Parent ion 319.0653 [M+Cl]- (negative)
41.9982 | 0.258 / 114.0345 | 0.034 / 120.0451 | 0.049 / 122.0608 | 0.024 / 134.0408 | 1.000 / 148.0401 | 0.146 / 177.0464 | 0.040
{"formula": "C16H13FN2O2", "smiles": "O=C(NCc1cccc(O)c1)c1cc2cc(F)ccc2[nH]1", "instrument": "Orbitrap ID-X", "collision_energy": "NCE 60%"}
